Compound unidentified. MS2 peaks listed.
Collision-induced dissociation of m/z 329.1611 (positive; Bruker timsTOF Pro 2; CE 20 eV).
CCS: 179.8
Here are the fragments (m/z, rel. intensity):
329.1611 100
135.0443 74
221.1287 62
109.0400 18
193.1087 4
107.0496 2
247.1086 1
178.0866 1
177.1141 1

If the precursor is [M+H]+, then M = 329.1611 - 1.0073 = 328.1538 Da.
Elemental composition C17H20N4O3 (+0.9 ppm, RDBE 10), picked from 45 formulas within 10 ppm.
Reading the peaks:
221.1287 C12H17N2O2+, loss of C5H4N2O
193.1087 C9H13N4O+, loss of C8H8O2
135.0443 C8H7O2+, loss of C9H14N4O; methylenedioxybenzyl or methoxybenzoyl
109.0400 C5H5N2O+, loss of C12H16N2O2
Cleavage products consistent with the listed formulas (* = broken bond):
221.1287 *N1CCN(C(=O)c2cccc(OC)c2)CC1
193.1087 *N1CCN(C(=O)c2nc[nH]c2C)CC1
135.0443 *C(=O)c1cccc(OC)c1
109.0400 *C(=O)c1nc[nH]c1C
Verdict: c1(C(=O)N2CCN(C(=O)c3cccc(OC)c3)CC2)nc[nH]c1C (formula C17H20N4O3).
